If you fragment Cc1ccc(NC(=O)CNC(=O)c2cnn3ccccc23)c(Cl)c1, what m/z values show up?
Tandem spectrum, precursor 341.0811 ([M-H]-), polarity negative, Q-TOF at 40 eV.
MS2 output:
big peaks (> 30 %): 117.0456 [C7H5N2-]; 140.0271 [C7H7ClN-]
mid-size peaks (5–30 %): 102.0354 [C7H4N-]; 104.0511 [C7H6N-]; 145.0405 [C8H5N2O-]; 156.0566 [C9H6N3-]; 172.0514 [C9H6N3O-]; 173.0359 [C9H5N2O2-]; 200.0465 [C10H6N3O2-]
small peaks (≤ 5 %): 129.0448 [C8H5N2-]; 171.0437; 197.0486 [C9H10ClN2O-]
